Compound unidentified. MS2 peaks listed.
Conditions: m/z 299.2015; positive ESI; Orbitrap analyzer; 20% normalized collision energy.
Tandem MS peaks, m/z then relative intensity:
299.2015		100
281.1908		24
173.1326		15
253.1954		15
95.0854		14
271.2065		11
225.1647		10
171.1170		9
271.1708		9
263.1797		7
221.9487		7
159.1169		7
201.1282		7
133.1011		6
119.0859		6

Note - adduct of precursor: [M+H-H2O]+. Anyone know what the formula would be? C20H28O3. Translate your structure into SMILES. CC1=CCCC2(C)OC2C(=O)C2=CC(O)C(C)C(C)(CC1)C2=C. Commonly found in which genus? Phoma.
